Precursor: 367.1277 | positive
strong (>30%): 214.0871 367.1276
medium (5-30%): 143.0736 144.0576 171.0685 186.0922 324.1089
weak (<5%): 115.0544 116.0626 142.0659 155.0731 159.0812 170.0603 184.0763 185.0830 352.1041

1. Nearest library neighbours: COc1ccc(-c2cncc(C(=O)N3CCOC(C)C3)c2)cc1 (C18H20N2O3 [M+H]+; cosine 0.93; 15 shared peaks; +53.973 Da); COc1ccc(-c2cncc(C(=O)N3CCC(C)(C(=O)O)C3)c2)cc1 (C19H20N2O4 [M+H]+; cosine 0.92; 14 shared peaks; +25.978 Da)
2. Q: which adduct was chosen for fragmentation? [M+H]+
3. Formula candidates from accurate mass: C12H23Cl2F3N4O (+0.9 ppm), C12H25ClF2N2O4S (+3.4 ppm), C18H17F3N2O3 (+3.5 ppm); 117 CHNOPSFCl formulas within 10 ppm
4. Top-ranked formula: C18H17F3N2O3
5. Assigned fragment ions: 352.1041 C17H15F3N2O3+; 324.1089 C16H15F3N2O2+; 155.0731 C11H9N+
6. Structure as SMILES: COc1ccc(-c2cncc(C(=O)N3CCC(O)(C(F)(F)F)C3)c2)cc1
7. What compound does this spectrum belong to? 1-[5-(4-methoxyphenyl)pyridine-3-carbonyl]-3-(trifluoromethyl)pyrrolidin-3-ol
8. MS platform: Bruker timsTOF Pro 2
9. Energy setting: 20/40/60 eV combined
10. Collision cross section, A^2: 189.1
